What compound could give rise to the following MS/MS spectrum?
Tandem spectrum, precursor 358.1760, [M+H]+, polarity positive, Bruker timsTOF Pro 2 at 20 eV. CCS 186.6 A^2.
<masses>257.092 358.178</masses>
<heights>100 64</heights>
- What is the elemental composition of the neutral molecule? C19H23N3O4
- Putative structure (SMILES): c1c(-c2nn(C)cc2C(=O)N2CCOC(C)C2)ccc2c1OCCCO2
